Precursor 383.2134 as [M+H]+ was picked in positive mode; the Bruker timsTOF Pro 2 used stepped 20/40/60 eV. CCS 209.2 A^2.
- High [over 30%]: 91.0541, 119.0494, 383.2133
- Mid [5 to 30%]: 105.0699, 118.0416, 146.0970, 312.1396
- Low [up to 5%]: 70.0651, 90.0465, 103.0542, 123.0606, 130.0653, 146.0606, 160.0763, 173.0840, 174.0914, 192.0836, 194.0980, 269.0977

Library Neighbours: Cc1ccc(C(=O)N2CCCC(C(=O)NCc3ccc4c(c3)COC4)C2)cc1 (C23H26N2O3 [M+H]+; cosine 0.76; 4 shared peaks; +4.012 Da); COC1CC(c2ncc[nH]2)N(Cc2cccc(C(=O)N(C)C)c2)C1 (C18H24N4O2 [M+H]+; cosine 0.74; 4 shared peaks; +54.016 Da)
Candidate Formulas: C16H27FN8S (-0.6 ppm), C23H27FN2O2 (+1.2 ppm), C15H26N8O4 (-4.1 ppm), C13H31ClN8OS (+8.2 ppm), C21H35O2PS (-8.9 ppm); 57 CHNOPSFCl formulas within 10 ppm
Formula: C23H27FN2O2
Precursor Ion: C23H28FN2O2+
Neutral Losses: C4H9N (pyrrolidine) to 312.1396
Groups: amide; tertiary amine; benzene ring; morpholine; pyrrolidine; aryl fluoride
Smiles: Cc1cc(C2CN(C(=O)c3ccc(CN4CCCC4)cc3)CCO2)ccc1F
